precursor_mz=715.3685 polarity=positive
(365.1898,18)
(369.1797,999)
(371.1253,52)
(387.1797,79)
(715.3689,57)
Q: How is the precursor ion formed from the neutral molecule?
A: [2M+Na]+
Q: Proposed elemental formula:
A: C19H26N2O4
Q: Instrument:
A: Bruker timsTOF Pro 2
Q: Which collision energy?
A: stepped 20/40/60 eV
Q: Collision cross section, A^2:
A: 265.3
